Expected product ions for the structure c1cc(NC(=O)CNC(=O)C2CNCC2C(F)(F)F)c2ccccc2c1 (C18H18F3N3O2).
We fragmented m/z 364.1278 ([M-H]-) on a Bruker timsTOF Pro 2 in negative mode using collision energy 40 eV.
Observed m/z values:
- BIG PEAKS (30-100%): 275.084,199.088 [C12H11N2O-],142.066 [C10H8N-]
- MID-SIZE PEAKS (5-30%): 304.109 [C18H14N3O2-],276.115,247.088 [C16H11N2O-],225.067 [C13H9N2O2-],221.055 [C8H8F3N2O2-],201.048 [C8H7F2N2O2-],197.072 [C12H9N2O-],181.043 [C8H6FN2O2-],153.047 [C7H6FN2O-],135.056 [C7H7N2O-]
- SMALL PEAKS (0-5%): 152.015,133.041 [C7H5N2O-],126.035
Ion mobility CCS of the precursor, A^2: 184.6
